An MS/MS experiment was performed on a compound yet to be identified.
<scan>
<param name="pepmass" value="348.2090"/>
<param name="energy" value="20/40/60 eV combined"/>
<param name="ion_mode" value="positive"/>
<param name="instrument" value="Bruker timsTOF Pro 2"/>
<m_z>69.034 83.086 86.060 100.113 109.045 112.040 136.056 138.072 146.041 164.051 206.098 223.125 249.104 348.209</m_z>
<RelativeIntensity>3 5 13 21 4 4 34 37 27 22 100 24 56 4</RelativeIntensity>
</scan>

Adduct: [M+H]+
Neutral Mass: 347.2009
Precursor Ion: C19H27FN3O2+
Fragments: 249.104 C13H14FN2O2+, 206.098 C12H13FNO+, 138.072 C8H9FN+
Diagnostic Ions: 109.045 = fluorobenzyl
Formula: C19H26FN3O2
Rdbe: 8
Groups: amide; urea; benzene ring; aryl fluoride
Smiles: O=C(NCCCC(=O)N1CCc2cc(F)ccc21)NC1CCCCC1
Name: 1-cyclohexyl-3-[4-(5-fluoro-2,3-dihydro-1H-indol-1-yl)-4-oxobutyl]urea
